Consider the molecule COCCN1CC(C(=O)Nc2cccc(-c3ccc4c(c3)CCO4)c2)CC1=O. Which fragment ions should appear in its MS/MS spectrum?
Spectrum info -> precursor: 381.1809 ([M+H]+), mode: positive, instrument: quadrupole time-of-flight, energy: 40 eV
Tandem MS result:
<pre>
82.0655,"13"
88.0760,"35"
110.0607,"100"
138.0558,"11"
195.0814,"9"
212.1079,"22"
224.1083,"34"
248.1078,"7"
276.1037,"18"
278.1184,"8"
288.1028,"19"
294.1137,"12"
305.1289,"10"
306.1132,"10"
349.1563,"60"
</pre>
CCS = 203.2
